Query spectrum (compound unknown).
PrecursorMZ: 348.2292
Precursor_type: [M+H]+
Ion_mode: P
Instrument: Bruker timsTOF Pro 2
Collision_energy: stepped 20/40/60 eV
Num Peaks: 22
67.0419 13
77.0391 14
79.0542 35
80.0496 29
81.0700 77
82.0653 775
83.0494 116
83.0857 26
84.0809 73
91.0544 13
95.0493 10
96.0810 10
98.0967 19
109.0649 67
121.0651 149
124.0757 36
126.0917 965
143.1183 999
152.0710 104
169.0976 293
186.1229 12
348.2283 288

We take [M+H]+, so the intact neutral weighs 348.2292 - 1.0073 = 347.2219 Da.
10 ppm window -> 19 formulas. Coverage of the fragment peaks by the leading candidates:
C19H29N3O3 +3.0 ppm, 100%
C13H30N7O2P +5.9 ppm, 100%
C12H26FN9O2 +7.4 ppm, 100%
Tie-break: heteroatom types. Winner C19H29N3O3 (+3.0 ppm, RDBE 7); runner-up C13H30N7O2P needs more element kinds.
Fragment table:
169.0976 C8H13N2O2+, loss of C11H17NO
152.0710 C8H10NO2+, loss of C11H20N2O
143.1183 C7H15N2O+, loss of C12H15NO2
126.0917 C7H12NO+, loss of C12H18N2O2
121.0651 C8H9O+, loss of C11H21N3O2; methoxybenzyl
84.0809 C5H10N+, loss of C14H20N2O3; tetrahydropyridinium (piperidine type)
83.0494 C5H7O+, loss of C14H23N3O2
82.0653 C5H8N+, loss of C14H22N2O3
81.0700 C6H9+, loss of C13H21N3O3
Assign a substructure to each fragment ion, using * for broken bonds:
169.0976 *C(=O)N1CCC(CC(N)=O)CC1
152.0710 *C(=O)CC1CCN(C(*)=O)CC1
143.1183 *N1CCC(CC(N)=O)CC1
121.0651 *Cc1ccc(OC)cc1
The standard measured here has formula C19H29N3O3 and structure COc1ccc(CCC(C)NC(=O)N2CCC(CC(N)=O)CC2)cc1.
